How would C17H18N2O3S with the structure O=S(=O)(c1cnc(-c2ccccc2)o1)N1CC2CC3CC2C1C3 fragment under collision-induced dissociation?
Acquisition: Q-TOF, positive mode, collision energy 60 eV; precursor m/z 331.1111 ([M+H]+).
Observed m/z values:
77.040 85
79.055 19
80.051 9
91.055 50
104.050 96
105.035 100
116.051 10
117.058 19
118.066 7
122.097 8
145.053 29
146.061 64
